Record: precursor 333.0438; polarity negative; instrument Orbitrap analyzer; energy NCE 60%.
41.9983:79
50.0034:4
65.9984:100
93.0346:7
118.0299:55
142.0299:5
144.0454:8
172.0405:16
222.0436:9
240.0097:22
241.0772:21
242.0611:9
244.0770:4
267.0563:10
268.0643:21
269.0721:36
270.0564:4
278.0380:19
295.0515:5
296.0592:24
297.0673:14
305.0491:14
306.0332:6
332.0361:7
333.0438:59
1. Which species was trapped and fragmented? [M-H]-
2. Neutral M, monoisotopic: 334.0509
3. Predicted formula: C19H11ClN2O2
4. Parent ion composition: C19H10ClN2O2-
5. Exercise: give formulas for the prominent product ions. 305.0491 C18H10ClN2O-; 297.0673 C19H9N2O2-; 278.0380 C17H9ClNO-; 269.0721 C18H9N2O-; 268.0643 C18H8N2O-; 241.0772 C17H9N2-; 240.0097 C13H5ClN2O-; 41.9983 CNO-
6. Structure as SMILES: c12ccccc1OCc1c-2[nH]c(=O)c(C#N)c1-c1ccccc1Cl
